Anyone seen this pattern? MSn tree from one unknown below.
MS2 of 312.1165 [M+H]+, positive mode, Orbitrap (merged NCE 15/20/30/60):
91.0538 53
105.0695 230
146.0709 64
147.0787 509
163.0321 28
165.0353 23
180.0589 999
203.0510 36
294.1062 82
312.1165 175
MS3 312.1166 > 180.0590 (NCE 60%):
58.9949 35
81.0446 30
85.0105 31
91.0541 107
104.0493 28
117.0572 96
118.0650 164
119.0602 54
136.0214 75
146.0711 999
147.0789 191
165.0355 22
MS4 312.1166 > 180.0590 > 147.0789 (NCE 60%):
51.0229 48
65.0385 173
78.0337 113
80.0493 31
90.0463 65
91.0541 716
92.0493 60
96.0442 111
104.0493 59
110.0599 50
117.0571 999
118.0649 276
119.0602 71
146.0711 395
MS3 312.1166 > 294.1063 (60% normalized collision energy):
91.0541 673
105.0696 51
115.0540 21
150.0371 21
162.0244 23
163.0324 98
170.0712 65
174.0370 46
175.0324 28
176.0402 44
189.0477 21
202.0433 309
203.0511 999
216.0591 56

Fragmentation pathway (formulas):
C17H18N3OS+ -(C9H8O)-> C8H10N3S+ -(HS)-> C8H9N3+
C17H18N3OS+ -(H2O)-> C17H16N3S+
Q: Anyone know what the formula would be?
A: C17H17N3OS
Q: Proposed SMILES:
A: Cc1sc(-c2ccn[nH]2)cc1NC(=O)CCc1ccccc1
Q: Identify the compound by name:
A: N-[2-METHYL-5-(1H-PYRAZOL-5-YL)THIOPHEN-3-YL]-3-PHENYLPROPANAMIDE
